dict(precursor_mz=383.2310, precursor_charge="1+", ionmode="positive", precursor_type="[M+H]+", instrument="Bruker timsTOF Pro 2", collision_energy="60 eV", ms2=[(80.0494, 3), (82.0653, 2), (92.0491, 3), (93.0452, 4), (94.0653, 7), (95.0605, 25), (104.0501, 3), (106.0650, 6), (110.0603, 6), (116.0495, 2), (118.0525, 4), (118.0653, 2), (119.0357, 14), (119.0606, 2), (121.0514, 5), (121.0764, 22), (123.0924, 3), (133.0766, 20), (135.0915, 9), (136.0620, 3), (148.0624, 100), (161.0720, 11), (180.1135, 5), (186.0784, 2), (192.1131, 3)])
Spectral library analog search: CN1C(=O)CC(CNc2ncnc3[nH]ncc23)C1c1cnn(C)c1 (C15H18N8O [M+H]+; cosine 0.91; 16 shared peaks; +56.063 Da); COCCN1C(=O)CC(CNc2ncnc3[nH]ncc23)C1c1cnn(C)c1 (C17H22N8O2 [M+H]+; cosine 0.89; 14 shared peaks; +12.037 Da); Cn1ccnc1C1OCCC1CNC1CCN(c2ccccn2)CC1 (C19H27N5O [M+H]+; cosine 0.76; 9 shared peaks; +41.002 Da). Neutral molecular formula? C19H26N8O. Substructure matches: lactam, pyrazole, pyrimidine. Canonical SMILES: CN1C(=O)CC(CNc2ncnc3c2cnn3C(C)(C)C)C1c1cnn(C)c1.
